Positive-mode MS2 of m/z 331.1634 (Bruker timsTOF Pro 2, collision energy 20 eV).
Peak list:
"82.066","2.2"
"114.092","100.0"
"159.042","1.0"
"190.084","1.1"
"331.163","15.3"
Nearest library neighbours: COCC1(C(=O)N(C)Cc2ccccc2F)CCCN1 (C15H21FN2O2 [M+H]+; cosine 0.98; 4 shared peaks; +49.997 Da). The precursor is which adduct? [M+H]+. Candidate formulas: C12H27ClN2O6 (+1.1 ppm), C16H21F3N2O2 (+1.9 ppm), C11H22ClF3N6 (+4.4 ppm), C19H18N6 (-9.6 ppm); 46 CHNOPSFCl formulas within 10 ppm. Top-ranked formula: C16H21F3N2O2. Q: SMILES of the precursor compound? COCC1(C(=O)N(C)Cc2ccccc2C(F)(F)F)CCCN1. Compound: 2-(methoxymethyl)-N-methyl-N-{[2-(trifluoromethyl)phenyl]methyl}pyrrolidine-2-carboxamide.
